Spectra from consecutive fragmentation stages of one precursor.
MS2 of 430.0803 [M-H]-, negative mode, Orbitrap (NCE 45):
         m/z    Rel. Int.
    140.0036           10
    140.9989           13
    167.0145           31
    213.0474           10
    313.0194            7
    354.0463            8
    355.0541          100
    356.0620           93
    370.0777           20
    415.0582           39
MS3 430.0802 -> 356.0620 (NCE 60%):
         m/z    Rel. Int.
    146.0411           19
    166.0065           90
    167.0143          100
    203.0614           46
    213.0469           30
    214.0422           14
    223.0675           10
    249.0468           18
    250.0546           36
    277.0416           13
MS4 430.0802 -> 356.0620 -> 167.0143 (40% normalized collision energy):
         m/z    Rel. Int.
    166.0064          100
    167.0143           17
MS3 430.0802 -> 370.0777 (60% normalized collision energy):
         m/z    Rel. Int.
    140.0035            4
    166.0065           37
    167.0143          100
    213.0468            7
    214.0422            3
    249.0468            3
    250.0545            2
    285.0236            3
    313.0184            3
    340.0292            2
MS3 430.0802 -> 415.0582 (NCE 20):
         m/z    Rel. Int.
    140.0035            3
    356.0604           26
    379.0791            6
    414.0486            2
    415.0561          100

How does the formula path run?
C21H18ClFN3O2S- -(C3H3FO)-> C18H15ClN3OS-
C21H18ClFN3O2S- -(C2HFO)-> C19H17ClN3OS-
C21H18ClFN3O2S- -(CH3)-> C20H15ClFN3O2S-
Chemical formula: C21H19ClFN3O2S. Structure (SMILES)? COc1ccc(Nc2c(C(=O)N3CCSCC3)cnc3ccc(F)cc23)cc1Cl.
